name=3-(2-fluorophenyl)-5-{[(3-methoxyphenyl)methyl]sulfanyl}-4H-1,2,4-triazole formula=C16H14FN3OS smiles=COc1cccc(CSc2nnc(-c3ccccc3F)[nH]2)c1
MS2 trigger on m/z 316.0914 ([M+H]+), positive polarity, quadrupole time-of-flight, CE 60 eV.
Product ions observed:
65.039 : 74 C5H5+, 77.039 : 305 C6H5+, 78.047 : 338, 91.055 : 999 C7H7+, 106.042 : 142, 121.065 : 512 C8H9O+
CCS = 169.0
